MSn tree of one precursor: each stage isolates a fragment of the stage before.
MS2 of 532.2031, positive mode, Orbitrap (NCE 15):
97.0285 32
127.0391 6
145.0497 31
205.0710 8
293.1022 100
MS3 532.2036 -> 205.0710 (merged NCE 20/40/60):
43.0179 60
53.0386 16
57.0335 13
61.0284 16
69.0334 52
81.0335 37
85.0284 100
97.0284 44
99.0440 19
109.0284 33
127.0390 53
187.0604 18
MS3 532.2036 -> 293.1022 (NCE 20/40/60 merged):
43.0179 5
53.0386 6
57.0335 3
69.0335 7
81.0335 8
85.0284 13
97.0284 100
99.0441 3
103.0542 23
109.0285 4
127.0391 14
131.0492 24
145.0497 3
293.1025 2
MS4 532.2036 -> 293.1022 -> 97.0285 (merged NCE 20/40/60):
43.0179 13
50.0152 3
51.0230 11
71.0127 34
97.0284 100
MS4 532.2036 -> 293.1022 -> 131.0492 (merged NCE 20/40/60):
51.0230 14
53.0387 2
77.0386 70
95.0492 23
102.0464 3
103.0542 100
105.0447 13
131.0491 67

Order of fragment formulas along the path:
C23H34NO13+ -(C15H21NO7)-> C8H13O6+
C23H34NO13+ -(C8H17NO7)-> C15H17O6+ -(C10H12O4)-> C5H5O2+
C23H34NO13+ -(C8H17NO7)-> C15H17O6+ -(C6H10O5)-> C9H7O+
Q: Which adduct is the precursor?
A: [M+NH4]+
Q: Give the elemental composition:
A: C23H30O13
Q: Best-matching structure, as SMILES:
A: CC(=O)OCC1OC(OC2(CO)OC(CO)C(OC(=O)C=Cc3ccccc3)C2O)C(O)C(O)C1O
